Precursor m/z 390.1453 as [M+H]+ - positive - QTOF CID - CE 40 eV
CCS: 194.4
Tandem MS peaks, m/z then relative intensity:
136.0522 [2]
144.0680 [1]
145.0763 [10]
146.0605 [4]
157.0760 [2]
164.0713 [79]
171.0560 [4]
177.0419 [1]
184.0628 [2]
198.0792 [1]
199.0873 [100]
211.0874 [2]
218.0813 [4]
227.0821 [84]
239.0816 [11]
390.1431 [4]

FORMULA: C22H19N3O4
SMILES: O=C(Nc1cccc2ncccc12)C1CC(=O)N(c2ccc3c(c2)OCCO3)C1
